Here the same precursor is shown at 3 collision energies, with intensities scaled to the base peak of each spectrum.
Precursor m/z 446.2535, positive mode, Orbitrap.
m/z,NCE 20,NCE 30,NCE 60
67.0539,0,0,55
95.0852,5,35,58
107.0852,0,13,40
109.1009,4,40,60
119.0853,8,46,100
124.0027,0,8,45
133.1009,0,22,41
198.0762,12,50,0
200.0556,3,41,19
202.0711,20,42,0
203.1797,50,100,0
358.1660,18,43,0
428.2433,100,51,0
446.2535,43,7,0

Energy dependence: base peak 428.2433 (C25H34NO5+) at low CE -> 119.0853 (C9H11+) at high CE.
Give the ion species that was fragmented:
[M+H]+
What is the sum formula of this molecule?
C25H35NO6
Classification:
Prenol lipids / Sesquiterpenoids
Suggested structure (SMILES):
CC=C(C)C1C=CC2CC(C)CC(C)C2C1C(O)=C1C(=O)NC(CC(C)(O)C(=O)O)C1=O
